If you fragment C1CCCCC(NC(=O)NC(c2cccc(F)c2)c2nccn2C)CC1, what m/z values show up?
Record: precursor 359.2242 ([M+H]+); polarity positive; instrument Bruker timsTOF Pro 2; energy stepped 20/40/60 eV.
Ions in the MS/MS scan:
121.045=0.04;128.050=0.03;148.056=0.12;188.075=0.07;189.083=1.00;206.109=0.16;232.089=0.25;359.225=0.02
